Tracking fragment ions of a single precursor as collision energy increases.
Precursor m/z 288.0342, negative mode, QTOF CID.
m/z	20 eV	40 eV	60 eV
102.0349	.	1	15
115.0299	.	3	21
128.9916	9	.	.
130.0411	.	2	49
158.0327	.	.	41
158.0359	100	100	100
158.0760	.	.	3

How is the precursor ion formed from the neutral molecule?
[M-H]-
Product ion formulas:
158.0359 C8H4N3O-, 130.0411 C7H4N3-, 115.0299 C7H3N2-, 102.0349 C7H4N-
Identify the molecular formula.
C14H9ClFN3O
Top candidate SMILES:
O=C(Nc1ccc2cn[nH]c2c1)c1c(F)cccc1Cl
